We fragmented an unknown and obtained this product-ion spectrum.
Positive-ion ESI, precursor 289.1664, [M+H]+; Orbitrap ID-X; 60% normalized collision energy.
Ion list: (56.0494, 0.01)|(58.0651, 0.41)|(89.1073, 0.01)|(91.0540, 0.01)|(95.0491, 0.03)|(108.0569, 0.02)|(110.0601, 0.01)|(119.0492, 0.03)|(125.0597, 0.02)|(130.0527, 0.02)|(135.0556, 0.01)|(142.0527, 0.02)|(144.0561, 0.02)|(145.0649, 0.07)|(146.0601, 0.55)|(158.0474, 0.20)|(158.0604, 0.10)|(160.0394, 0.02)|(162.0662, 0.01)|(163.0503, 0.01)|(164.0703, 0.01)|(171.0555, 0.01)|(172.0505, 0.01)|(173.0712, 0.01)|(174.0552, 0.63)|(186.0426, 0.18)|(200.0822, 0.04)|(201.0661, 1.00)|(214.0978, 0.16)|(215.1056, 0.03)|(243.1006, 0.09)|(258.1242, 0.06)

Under [M+H]+, neutral M equals 289.1664 - 1.0073 = 288.1591 Da.
Filtering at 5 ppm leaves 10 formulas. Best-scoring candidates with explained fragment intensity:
C8H20N10S -0.7 ppm, 15%
C7H22ClFN8O +0.7 ppm, 72%
C15H20N4O2 +1.7 ppm, 100%
C10H21ClN8 +4.7 ppm, 21%
Going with C15H20N4O2 here - most fragments fit it, +1.7 ppm off, RDBE 8.
Annotated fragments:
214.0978 C12H12N3O+, loss of C3H9NO
201.0661 C11H9N2O2+, loss of C4H12N2
186.0426 C10H6N2O2+, loss of C5H15N2
158.0474 C9H6N2O+, loss of C6H15N2O
58.0651 C3H8N+, loss of C12H13N3O2
Cleavage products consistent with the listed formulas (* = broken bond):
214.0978 *CN(C)C(=O)c1cn[nH]c1-c1ccc(*)cc1
201.0661 *C(=O)c1cn[nH]c1-c1ccc(OC)cc1
186.0426 *Oc1ccc(-c2[nH]ncc2C(*)=O)cc1
158.0474 *Oc1ccc(-c2[nH]ncc2*)cc1
Structure: CNCCN(C)C(=O)c1cn[nH]c1-c1ccc(OC)cc1 (C15H20N4O2).
